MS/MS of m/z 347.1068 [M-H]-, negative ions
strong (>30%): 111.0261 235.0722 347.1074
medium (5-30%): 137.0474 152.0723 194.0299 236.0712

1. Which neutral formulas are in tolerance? C15H22F2N2OS2 (-0.2 ppm), C17H20N2O4S (-0.9 ppm), C17H17F5O2 (-2.3 ppm), C11H26Cl2N4O2S (-3.7 ppm), C20H19F3S (-5.4 ppm); 94 CHNOPSFCl formulas within 10 ppm
2. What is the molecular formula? C17H20N2O4S
3. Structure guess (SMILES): COc1cc(NC(=O)CNC(=O)c2cc(C)c(C)s2)cc(OC)c1
4. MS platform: Bruker timsTOF Pro 2
5. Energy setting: stepped 20/40/60 eV
6. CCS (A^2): 199.2
